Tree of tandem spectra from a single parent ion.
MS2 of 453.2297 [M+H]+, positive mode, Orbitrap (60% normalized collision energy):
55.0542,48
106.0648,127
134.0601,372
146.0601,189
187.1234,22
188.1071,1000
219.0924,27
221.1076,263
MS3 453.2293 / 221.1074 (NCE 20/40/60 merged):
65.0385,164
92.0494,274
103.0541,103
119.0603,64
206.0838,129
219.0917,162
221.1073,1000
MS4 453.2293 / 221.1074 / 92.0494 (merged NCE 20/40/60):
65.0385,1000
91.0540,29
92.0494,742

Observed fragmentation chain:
C28H29N4O2+, minus C13H16N2O2 gives C15H13N2+, minus C9H7N gives C6H6N+
{"formula": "C28H28N4O2", "smiles": "CC(C)C(C(=O)NC(Cc1ccccc1)c1nc2ccccc2[nH]1)N1Cc2ccccc2C1=O"}
